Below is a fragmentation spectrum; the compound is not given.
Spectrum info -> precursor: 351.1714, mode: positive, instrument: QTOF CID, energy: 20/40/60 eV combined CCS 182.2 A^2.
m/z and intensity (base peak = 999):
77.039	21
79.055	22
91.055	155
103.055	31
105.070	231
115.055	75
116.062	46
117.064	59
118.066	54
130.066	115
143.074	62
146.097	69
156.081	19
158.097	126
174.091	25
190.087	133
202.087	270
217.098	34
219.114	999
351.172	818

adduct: [M+H]+
neutral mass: 350.1630
precursor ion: C21H23N2O3+
fragments: 219.114 C12H15N2O2+; 202.087 C12H12NO2+; 190.087 C11H12NO2+; 105.070 C8H9+; 91.055 C7H7+
diagnostic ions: 91.055 = benzyl/tropylium
formula: C21H22N2O3
rdbe: 12
groups: amide; carbamate; benzene ring
smiles: O=C(CCc1ccccc1)N1CCc2c(cccc2N2CCOC2=O)C1
name: 3-[2-(3-phenylpropanoyl)-1,2,3,4-tetrahydroisoquinolin-5-yl]-1,3-oxazolidin-2-one
